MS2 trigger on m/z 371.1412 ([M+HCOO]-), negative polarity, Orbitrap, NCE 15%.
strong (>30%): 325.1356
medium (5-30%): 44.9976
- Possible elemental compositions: C19H19FN2O2 (-0.2 ppm), C11H20F6N2O2 (+0.3 ppm), C22H18N2O (+3.3 ppm), C12H16F2N8O (+4.5 ppm); 22 CHNOPSFCl formulas within 5 ppm
- Which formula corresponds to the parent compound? C19H19FN2O2
- Formula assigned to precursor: C20H20FN2O4-
- Label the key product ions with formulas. 325.1356 C19H18FN2O2-
- Write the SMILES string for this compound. Cc1ccc(NC(=O)Cc2ccc(F)cc2)cc1N1CCCC1=O
